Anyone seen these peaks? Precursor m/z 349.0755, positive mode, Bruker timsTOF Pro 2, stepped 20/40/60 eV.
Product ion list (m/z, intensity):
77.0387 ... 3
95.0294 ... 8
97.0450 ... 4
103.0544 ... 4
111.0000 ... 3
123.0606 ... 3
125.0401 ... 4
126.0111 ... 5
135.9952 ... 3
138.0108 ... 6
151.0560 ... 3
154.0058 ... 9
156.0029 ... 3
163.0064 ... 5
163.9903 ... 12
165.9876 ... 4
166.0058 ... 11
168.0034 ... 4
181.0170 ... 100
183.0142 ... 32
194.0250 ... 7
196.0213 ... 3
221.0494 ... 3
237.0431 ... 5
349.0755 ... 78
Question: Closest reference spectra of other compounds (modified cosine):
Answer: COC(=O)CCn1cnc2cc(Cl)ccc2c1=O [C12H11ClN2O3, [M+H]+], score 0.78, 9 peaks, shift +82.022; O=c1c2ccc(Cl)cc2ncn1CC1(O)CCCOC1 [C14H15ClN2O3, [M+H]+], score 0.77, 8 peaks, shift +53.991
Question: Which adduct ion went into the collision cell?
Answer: [M+H]+
Question: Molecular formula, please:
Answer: C17H14ClFN2O3
Question: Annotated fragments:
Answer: 163.9903 C8H3ClNO+; 103.0544 C8H7+; 95.0294 C6H4F+
Question: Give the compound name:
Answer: 7-chloro-3-[3-(4-fluorophenoxy)-2-hydroxypropyl]-3,4-dihydroquinazolin-4-one
Question: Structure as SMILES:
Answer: O=c1c2ccc(Cl)cc2ncn1CC(O)COc1ccc(F)cc1
